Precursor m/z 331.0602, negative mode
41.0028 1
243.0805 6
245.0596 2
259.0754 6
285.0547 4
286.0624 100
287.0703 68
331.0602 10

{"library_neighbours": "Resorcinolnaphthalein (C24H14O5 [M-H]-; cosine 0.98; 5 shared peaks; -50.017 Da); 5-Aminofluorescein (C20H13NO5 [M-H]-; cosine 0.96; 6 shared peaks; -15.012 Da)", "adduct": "[M-H]-", "candidate_formulas": "C15H13ClN4O3 (-0.4 ppm), C21H13FOS (+1.1 ppm), C20H12O5 (-3.0 ppm); 47 CHNOPSFCl formulas within 5 ppm", "formula": "C20H12O5", "fragments": "287.0703 C19H11O3-, 286.0624 C19H10O3-, 243.0805 C18H11O-", "name": "fluorescein", "smiles": "c1cc(O)cc2c1C1(OC(=O)c3ccccc31)c1ccc(O)cc1O2", "instrument": "Orbitrap ID-X", "collision_energy": "NCE 30"}
